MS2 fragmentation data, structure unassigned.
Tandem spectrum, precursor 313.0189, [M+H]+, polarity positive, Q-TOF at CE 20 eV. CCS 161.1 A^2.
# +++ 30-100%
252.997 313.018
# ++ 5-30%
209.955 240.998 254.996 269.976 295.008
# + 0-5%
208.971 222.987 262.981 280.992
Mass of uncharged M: 312.0110
Loss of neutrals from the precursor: H2O (water) to 295.008, CH4O (methanol) to 280.992
Composition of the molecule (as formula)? C12H13BrN2O3
Does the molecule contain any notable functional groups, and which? amide, methoxy, benzene ring, aryl bromide
Structure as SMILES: COCC(=O)Nc1cc(Br)ccc1C1=NCCO1
